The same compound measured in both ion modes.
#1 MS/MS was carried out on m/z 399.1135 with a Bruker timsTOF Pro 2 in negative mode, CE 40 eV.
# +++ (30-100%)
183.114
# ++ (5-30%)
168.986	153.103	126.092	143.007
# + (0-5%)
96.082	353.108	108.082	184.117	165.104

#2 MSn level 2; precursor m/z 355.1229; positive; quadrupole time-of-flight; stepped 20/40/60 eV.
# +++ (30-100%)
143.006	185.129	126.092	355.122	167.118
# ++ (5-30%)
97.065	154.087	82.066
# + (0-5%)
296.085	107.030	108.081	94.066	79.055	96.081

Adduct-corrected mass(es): 354.1153 from 399.1135 as [M+HCOO]-; 354.1156 from 355.1229 as [M+H]+.
FORMULA	C17H20ClFN2O3
FRAGMENTS	from the [M+H]+ precursor, 185.129 C9H17N2O2+; 167.118 C9H15N2O+; 143.006 C7H5ClF+; 126.092 C7H12NO+; 97.065 C6H9O+
NAME	(3aR,7aR)-2-[2-(2-chloro-4-fluorophenyl)acetyl]-N-methyl-octahydropyrano[3,4-c]pyrrole-7a-carboxamide
SMILES	CNC(=O)C12CCOCC1CN(C(=O)Cc1ccc(F)cc1Cl)C2
